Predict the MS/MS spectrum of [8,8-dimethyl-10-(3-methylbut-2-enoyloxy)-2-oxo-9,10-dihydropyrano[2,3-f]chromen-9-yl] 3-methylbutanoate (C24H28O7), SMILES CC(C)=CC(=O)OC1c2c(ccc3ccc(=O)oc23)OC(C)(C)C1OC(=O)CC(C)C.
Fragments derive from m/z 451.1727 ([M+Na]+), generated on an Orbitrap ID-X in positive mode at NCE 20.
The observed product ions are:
227.070/7% (C14H11O3+), 245.081/14% (C14H13O4+)
289.071/48% (C15H13O6+), 329.139/7% (C19H21O5+)
351.120/30% (C19H20NaO5+), 451.173/100% (C24H28NaO7+)
